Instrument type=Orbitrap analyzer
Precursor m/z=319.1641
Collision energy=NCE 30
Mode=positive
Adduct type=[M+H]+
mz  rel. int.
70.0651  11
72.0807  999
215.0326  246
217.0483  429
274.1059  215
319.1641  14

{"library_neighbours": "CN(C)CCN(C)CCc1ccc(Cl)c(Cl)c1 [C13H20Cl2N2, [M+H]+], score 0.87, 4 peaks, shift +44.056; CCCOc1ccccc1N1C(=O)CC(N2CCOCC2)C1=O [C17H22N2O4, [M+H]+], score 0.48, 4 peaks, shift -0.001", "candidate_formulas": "C12H22F4N2O3 (+0.5 ppm), C18H23FN2S (+0.7 ppm), C17H25ClF2O (+2.0 ppm), C16H25F2O2P (+2.5 ppm); 17 CHNOPSFCl formulas within 5 ppm", "formula": "C18H23FN2S", "rdbe": "8", "groups": "tertiary amine; benzene ring; aryl fluoride", "name": "N~1~-{2-[(2-fluorophenyl)sulfanyl]benzyl}-N~1~,N~2~,N~2~-trimethyl-1,2-ethanediamine", "smiles": "N(C)(CCN(C)C)Cc1ccccc1Sc1ccccc1F"}
